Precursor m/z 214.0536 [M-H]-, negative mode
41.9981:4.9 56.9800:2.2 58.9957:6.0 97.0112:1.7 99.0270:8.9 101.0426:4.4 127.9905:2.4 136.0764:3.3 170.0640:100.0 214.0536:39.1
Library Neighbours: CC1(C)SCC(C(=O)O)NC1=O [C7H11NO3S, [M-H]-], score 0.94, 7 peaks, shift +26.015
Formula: C9H13NO3S
Precursor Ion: C9H12NO3S-
Neutral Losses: CO2 (carbon dioxide) to 170.0640
Diagnostic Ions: 41.9981 = cyanate
Smiles: O=C(O)C1CSC2(CCCC2)C(=O)N1
Name: (8S)-10-OXO-6-THIA-9-AZASPIRO[4.5]DECANE-8-CARBOXYLIC ACID
Instrument: Orbitrap ID-X
Collision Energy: stepped or merged NCE 20/30/60
